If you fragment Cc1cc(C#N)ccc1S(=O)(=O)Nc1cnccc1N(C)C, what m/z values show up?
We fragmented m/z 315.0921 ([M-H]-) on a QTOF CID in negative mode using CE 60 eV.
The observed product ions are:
220.0753 [3] 219.0672 [7] 162.0018 [24] 134.0069 [100] 132.9992 [2] 132.0449 [12] 131.0377 [20] 121.0654 [3] 118.0411 [13] 118.0299 [5] 116.0507 [38] 114.0349 [4]
CCS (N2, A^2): 169.1
